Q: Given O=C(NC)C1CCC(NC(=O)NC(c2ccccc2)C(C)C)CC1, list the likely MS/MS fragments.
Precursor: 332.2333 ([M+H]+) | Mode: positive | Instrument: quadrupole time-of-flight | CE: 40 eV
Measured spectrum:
large (>30%): 91.0548 [C7H7+]	126.0920 [C7H12NO+]	140.1076 [C8H14NO+]. medium (5-30%): 81.0709 [C6H9+]	83.0863 [C6H11+]	105.0704	133.0655	133.1019 [C10H13+]	134.0692	157.1341 [C8H17N2O+]	183.1137 [C9H15N2O2+]. small (<5%): 189.0747.
Ion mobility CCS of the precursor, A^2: 182.7
